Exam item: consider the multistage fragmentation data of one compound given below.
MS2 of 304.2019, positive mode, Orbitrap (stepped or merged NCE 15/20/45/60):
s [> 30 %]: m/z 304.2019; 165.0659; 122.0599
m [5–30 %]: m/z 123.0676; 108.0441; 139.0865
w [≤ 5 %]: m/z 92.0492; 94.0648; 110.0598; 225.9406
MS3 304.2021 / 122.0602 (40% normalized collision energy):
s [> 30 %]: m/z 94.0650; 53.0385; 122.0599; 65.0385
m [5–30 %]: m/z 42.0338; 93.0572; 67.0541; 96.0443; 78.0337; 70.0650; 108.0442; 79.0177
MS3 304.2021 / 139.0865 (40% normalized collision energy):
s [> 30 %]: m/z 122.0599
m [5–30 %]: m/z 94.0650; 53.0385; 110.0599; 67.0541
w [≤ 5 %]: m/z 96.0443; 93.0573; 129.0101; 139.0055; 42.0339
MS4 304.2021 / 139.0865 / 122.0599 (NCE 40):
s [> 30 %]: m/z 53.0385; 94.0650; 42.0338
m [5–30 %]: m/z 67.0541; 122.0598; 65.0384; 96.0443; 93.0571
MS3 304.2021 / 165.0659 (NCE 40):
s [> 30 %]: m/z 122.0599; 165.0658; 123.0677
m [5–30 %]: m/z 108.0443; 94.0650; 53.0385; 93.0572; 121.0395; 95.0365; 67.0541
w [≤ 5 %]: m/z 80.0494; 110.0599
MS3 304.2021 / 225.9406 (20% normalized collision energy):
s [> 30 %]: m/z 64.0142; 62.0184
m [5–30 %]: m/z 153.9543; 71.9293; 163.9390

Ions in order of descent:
C17H26N3O2+, minus C10H18N2O gives C7H8NO+
C17H26N3O2+, minus C10H15NO gives C7H11N2O+, minus H3N gives C7H8NO+
C17H26N3O2+, minus C9H17N gives C8H9N2O2+
Which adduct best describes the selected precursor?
[M+H]+
Based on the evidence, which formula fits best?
C17H25N3O2
Suggested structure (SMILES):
c1cc(OC)c(CNC(=O)NC2CC2C2CCCCC2)cn1
